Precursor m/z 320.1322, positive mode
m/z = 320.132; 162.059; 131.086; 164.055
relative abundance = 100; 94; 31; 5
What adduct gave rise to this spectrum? [M+H]+. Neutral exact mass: 319.1242. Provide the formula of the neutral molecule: C17H21NO3S. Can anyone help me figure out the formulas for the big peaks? 162.059 C6H12NO2S+; 131.086 C10H11+. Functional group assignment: amide; sulfone; benzene ring; pyrrolidine. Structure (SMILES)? C12CN(C(=O)Cc3cccc(C4CC4)c3)CC1CS(=O)(=O)C2. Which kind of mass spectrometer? Bruker timsTOF Pro 2. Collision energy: 20 eV. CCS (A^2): 177.3.
